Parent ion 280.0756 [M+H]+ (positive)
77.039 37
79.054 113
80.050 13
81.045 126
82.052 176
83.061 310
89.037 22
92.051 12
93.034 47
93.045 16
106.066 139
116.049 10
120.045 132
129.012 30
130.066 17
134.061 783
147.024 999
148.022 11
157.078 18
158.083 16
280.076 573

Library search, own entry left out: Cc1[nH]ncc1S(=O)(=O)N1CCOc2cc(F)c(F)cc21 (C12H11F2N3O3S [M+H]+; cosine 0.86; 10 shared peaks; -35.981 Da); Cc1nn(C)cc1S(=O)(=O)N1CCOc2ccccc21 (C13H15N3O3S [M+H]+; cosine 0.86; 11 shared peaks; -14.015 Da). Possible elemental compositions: C12H13N3O3S (+2.0 ppm), C9H12ClF2N5O (-5.4 ppm), C9H11F2N3O5 (+5.9 ppm), C11H16Cl2FN3 (-7.9 ppm), C14H11F2NO3 (-8.5 ppm); 39 CHNOPSFCl formulas within 10 ppm. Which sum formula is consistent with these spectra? C12H13N3O3S. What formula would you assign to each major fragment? 134.061 C8H8NO+; 83.061 C4H7N2+; 82.052 C4H6N2+. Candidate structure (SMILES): c1cccc2c1N(S(=O)(=O)c1cn[nH]c1C)CCO2. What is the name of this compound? 4-[(5-methyl-1H-pyrazol-4-yl)sulfonyl]-3,4-dihydro-2H-1,4-benzoxazine. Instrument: Bruker timsTOF Pro 2. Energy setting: 20/40/60 eV combined. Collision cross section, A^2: 160.9.
